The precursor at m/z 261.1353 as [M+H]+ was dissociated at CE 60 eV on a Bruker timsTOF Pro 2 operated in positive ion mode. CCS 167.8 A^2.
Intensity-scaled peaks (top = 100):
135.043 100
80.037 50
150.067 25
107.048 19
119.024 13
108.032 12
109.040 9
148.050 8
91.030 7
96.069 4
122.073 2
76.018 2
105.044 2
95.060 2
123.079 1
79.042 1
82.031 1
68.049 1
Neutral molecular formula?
C13H16N4O2
Any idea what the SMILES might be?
CCCc1cc(C(=O)Nc2ccc(NC)nc2)no1
Name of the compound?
N-[6-(methylamino)pyridin-3-yl]-5-propyl-1,2-oxazole-3-carboxamide
